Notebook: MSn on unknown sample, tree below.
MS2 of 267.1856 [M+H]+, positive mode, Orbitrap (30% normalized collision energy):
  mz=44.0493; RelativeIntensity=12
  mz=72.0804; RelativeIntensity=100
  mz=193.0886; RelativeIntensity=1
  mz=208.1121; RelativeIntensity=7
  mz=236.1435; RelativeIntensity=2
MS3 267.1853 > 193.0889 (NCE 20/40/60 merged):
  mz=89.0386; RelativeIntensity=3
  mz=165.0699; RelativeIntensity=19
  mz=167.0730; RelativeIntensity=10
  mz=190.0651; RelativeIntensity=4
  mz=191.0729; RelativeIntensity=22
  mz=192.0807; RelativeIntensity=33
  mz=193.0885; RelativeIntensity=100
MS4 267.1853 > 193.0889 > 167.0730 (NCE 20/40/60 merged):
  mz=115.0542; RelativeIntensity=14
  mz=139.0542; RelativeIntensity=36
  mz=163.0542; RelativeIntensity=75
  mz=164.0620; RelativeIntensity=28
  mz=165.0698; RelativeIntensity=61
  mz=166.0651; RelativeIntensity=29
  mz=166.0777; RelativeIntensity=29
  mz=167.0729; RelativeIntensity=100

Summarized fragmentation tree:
C18H23N2+ -(C4H12N)-> C14H11N+ -(C2H2)-> C12H9N+
Question: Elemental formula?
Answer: C18H22N2
Question: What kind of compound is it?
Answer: Dibenzazepines
Question: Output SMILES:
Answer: CNCCCN1c2ccccc2CCc2ccccc21
Question: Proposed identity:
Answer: desipramine
